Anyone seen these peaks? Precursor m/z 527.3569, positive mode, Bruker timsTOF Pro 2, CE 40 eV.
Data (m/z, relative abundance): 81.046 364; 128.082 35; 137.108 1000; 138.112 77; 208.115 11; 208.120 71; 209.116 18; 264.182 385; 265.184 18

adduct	[2M+H]+
formula	C13H21N5O
fragments	264.182 C13H22N5O+; 208.120 C9H14N5O+; 137.108 C8H13N2+; 128.082 C5H10N3O+; 81.046 C4H5N2+
groups	pyrazole
smiles	CCCc1nnc(NCc2cnn(C(C)(C)C)c2)o1
name	N-[(1-tert-butyl-1H-pyrazol-4-yl)methyl]-5-propyl-1,3,4-oxadiazol-2-amine
